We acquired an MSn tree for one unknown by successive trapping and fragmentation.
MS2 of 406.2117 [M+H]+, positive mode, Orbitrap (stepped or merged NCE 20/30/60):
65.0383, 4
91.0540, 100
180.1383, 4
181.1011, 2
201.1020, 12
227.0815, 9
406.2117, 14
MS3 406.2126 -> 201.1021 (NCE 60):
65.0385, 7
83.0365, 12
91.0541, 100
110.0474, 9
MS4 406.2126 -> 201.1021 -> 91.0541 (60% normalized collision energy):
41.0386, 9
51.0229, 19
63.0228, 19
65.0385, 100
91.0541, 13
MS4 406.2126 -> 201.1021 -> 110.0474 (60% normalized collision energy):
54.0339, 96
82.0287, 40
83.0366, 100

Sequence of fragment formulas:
C24H28N3O3+ -(C12H15NO2)-> C12H13N2O+ -(C5H6N2O)-> C7H7+
C24H28N3O3+ -(C12H15NO2)-> C12H13N2O+ -(C7H7)-> C5H6N2O+
Formula	C24H27N3O3
Smiles	O(Cc1ccccc1)CC(C)(C)NC(=O)Nc1ccc(=O)n(Cc2ccccc2)c1
